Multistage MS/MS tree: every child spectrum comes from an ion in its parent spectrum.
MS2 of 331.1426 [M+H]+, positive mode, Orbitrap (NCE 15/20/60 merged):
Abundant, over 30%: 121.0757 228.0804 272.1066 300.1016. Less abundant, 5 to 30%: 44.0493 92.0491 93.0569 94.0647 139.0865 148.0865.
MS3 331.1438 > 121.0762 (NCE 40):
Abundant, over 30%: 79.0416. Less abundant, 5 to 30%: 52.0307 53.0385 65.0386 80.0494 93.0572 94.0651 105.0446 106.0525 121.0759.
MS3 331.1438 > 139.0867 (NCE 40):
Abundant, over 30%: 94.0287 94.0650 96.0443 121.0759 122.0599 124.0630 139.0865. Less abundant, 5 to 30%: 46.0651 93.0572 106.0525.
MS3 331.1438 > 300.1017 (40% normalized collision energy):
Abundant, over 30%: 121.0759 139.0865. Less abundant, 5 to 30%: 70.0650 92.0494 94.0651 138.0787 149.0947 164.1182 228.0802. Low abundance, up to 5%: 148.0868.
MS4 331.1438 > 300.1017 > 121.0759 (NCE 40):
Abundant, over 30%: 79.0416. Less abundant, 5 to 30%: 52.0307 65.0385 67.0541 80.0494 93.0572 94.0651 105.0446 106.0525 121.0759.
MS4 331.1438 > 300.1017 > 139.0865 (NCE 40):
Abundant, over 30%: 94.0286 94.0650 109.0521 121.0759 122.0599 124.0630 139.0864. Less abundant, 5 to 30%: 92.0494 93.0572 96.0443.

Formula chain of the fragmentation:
C13H23N4O4S+ -(C6H14N2O4S)-> C7H9N2+
C13H23N4O4S+ -(CH5N)-> C12H18N3O4S+ -(C5H9NO4S)-> C7H9N2+
Molecular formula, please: C13H22N4O4S. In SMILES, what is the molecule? CCOCCNS(=O)(=O)c1cccc(N(C)CC(=O)NC)n1.
